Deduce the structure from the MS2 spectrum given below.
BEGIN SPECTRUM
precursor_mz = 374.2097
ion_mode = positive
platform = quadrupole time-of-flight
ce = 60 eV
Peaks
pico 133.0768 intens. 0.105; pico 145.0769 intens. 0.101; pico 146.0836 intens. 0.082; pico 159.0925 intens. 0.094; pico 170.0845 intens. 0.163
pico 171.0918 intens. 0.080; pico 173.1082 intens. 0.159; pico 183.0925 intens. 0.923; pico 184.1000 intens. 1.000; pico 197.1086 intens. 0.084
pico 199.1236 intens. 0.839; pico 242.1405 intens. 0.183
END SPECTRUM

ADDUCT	[M+H]+
FORMULA	C21H23N7
NAME	9-cyclopropyl-6-[3-(5-methyl-1H-1,3-benzodiazol-2-yl)piperidin-1-yl]-9H-purine
SMILES	Cc1ccc2[nH]c(C3CCCN(c4ncnc5c4ncn5C4CC4)C3)nc2c1
